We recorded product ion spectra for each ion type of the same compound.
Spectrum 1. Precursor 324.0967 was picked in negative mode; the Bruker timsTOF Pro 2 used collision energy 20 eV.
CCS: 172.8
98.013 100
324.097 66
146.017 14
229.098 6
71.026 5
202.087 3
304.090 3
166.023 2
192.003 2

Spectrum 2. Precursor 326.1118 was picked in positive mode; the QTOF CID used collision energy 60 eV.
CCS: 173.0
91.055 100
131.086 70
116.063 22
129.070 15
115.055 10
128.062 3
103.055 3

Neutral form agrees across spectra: 325.1040 from 324.0967 as [M-H]-; 325.1045 from 326.1118 as [M+H]+.
1. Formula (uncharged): C15H14F3N3O2
2. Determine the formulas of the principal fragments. from the [M-H]- precursor, 146.017 C4H2F2N3O-, 71.026 C2H3N2O-
3. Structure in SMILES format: O=C(NCc1nc(C(F)(F)F)no1)C1CCCc2ccccc21
